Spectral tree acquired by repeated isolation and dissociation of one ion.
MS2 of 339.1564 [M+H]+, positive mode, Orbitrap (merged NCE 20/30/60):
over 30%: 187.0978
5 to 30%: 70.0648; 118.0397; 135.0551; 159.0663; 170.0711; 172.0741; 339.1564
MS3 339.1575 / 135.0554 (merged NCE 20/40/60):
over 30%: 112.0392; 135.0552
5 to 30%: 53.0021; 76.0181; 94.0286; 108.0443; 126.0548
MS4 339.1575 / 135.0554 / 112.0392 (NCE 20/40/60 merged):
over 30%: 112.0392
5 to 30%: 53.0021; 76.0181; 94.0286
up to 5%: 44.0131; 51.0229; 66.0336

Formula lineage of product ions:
C17H19N6O2+, minus C10H12N4O gives C7H7N2O+
So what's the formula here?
C17H18N6O2
Putative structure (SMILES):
CNC(=O)c1cc(OC2CCN(c3ncnc4[nH]ccc34)C2)ccn1
Proposed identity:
4-((1-(7H-Pyrrolo[2,3-d]pyrimidin-4-yl)pyrrolidin-3-yl)oxy)-N-methylpicolinamide
